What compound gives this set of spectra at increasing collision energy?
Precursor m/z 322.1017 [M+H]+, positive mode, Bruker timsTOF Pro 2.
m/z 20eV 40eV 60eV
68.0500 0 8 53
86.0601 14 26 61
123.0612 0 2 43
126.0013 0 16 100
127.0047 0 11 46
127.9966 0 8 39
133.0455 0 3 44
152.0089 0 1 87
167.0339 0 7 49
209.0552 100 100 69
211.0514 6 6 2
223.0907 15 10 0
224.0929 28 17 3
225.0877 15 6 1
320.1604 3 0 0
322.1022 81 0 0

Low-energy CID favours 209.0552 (C10H10FN2S+), whereas high-energy CID favours 126.0013 (C5H4NOS+).
1. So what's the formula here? C15H16FN3O2S
2. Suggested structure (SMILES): c1cc(F)ccc1-c1nc(NC(=O)C2CC(O)CN2)sc1C
